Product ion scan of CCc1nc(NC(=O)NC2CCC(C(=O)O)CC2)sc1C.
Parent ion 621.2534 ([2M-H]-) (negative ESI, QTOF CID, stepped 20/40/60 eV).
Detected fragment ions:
[310.1228|1000  142.0878|623  168.0669|498  141.0495|107  621.2544|27  124.0773|25]
Ion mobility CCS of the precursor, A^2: 257.4
